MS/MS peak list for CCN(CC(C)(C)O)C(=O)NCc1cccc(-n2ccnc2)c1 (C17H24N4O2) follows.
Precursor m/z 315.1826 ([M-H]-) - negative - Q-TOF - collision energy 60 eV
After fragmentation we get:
- LARGE: 67.031 [C3H3N2-]; 143.061 [C9H7N2-]
- MEDIUM: 143.057
- SMALL: 100.075 [C5H10NO-]; 172.087 [C10H10N3-]
Collision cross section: 180.3
